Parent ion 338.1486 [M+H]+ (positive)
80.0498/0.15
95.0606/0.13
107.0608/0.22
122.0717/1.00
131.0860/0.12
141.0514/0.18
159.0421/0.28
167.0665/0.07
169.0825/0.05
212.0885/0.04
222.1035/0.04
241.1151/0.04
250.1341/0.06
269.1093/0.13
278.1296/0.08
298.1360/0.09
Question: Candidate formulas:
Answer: C13H24ClN3O5 (+2.6 ppm), C17H18F3N3O (+3.3 ppm), C12H24F4NO3P (-5.0 ppm); 47 CHNOPSFCl formulas within 10 ppm
Question: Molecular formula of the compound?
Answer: C17H18F3N3O
Question: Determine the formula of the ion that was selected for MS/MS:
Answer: C17H19F3N3O+
Question: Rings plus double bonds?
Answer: 9
Question: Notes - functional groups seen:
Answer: amide; benzene ring; pyrazole; trifluoromethyl
Question: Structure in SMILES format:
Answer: CC(Cc1cccc(C(F)(F)F)c1)C(=O)N1CCc2[nH]ncc2C1
Question: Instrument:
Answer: Bruker timsTOF Pro 2
Question: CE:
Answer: 40 eV
Question: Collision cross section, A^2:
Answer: 169.8
